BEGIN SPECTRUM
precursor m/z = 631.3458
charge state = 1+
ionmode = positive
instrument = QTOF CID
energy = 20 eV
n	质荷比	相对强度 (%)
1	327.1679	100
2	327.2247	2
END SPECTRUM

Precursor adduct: [2M+Na]+
Q: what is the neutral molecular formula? C17H24N2O3
